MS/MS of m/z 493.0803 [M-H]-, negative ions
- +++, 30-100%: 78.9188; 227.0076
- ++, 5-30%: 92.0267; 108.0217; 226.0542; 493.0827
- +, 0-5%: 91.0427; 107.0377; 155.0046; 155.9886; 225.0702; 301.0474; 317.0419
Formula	C22H27BrN2O4S
Precursor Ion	C22H26BrN2O4S-
Fragments	227.0076 C10H12BrO-, 225.0702 C10H13N2O2S-, 78.9188 Br-
Diagnostic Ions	78.9188 = bromide
Groups	amide, sulfonamide, benzene ring, pyrrolidine, aryl bromide
Smiles	c1cc(S(=O)(=O)N2CCCC2)ccc1NC(=O)COc1cc(C)c(Br)cc1C(C)C
Instrument	Orbitrap ID-X, MSn scans merged into one pseudo-MS2
Collision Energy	stepped or merged NCE 20/40/45/60
